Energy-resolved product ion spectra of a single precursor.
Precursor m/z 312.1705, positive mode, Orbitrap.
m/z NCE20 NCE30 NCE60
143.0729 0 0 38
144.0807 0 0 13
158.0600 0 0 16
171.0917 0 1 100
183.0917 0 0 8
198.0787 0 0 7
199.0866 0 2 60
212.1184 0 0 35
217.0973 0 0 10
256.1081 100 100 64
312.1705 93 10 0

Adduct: [M+H]+
Fragments: 256.1081 C14H14N3O2+; 212.1184 C13H14N3+
Formula: C18H21N3O2
Smiles: Cn1c(=O)c2c(-c3ccccc3)n(C(C)(C)C)cc2n(C)c1=O
